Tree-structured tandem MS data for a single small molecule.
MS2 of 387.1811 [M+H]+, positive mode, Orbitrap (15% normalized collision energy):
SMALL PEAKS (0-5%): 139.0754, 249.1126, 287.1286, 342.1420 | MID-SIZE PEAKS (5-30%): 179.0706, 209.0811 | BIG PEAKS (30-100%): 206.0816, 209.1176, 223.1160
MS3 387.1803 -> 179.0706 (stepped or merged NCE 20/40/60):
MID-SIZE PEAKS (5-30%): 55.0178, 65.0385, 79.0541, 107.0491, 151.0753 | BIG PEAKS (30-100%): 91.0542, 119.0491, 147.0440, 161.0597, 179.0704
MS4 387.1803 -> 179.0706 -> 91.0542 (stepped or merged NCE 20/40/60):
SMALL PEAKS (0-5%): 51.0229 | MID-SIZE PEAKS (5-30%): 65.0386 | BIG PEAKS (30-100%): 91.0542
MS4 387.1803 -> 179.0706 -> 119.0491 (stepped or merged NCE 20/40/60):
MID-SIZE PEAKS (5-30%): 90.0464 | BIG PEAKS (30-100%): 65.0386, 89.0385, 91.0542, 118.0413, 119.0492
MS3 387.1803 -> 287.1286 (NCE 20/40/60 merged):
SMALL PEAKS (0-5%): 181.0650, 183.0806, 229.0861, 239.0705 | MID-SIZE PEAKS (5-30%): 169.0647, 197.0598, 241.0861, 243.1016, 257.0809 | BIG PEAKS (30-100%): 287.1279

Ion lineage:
C22H27O6+ -(C12H16O3)-> C10H11O3+ -(C3H4O3)-> C7H7+
C22H27O6+ -(C12H16O3)-> C10H11O3+ -(C2H4O2)-> C8H7O+
C22H27O6+ -(C5H8O2)-> C17H19O4+
formula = C22H26O6
smiles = COc1cc(C=CC=O)ccc1OC(C)Cc1cc(OC)c(OC)c(OC)c1
